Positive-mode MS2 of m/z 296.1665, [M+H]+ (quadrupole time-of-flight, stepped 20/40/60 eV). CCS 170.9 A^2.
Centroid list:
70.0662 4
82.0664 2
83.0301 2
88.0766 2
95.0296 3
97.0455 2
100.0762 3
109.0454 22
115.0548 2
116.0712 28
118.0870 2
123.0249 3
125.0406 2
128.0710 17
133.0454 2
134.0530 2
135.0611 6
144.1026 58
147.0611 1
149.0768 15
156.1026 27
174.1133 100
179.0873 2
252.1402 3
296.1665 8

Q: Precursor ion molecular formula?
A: C16H23FNO3+
Q: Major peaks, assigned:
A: 174.1133 C8H16NO3+, 144.1026 C7H14NO2+, 116.0712 C5H10NO2+
Q: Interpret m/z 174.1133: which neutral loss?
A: C8H7F
Q: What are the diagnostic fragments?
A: 109.0454 = fluorobenzyl
Q: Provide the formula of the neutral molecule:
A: C16H22FNO3
Q: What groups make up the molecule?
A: ester; tertiary amine; benzene ring; aryl fluoride
Q: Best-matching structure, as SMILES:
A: CCOC(=O)CN(C)C1CCOC(c2ccc(F)cc2)C1
